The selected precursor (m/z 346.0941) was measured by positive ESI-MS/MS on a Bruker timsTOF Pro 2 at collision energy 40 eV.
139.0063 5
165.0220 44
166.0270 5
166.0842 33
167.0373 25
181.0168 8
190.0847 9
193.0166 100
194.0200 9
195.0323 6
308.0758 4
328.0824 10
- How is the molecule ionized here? [M+H]+
- Which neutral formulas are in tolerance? C15H15ClF3N3O (+3.6 ppm), C8H18ClFN7O3P (-3.8 ppm), C9H18F2N5O3PS (+9.3 ppm), C12H24ClNO4S2 (+9.6 ppm), C10H18F2N3O6P (-9.6 ppm); 81 CHNOPSFCl formulas within 10 ppm
- What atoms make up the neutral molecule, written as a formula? C15H15ClF3N3O
- Proposed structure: O=c1cc(CN2CCCC(C(F)(F)F)C2)nc2ccc(Cl)cn12
